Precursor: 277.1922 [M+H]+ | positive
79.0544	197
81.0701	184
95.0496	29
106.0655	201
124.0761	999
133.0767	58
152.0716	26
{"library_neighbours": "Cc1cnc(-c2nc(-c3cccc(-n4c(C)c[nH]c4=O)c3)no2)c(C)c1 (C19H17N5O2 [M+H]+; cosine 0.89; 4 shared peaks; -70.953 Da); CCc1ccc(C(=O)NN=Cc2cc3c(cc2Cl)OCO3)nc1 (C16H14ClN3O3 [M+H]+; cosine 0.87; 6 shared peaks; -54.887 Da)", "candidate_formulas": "C9H24N8S (+1.7 ppm), C14H29O3P (-1.8 ppm), C15H29ClO2 (-2.5 ppm), C16H24N2O2 (+4.1 ppm); 5 CHNOPSFCl formulas within 5 ppm", "formula": "C16H24N2O2", "fragments": "133.0767 C8H9N2+; 124.0761 C7H10NO+; 106.0655 C7H8N+; 81.0701 C6H9+; 79.0544 C6H7+", "smiles": "CCOC1CCCCC1NC(=O)c1ncc(C)cc1C", "instrument": "Orbitrap ID-X", "collision_energy": "NCE 60"}
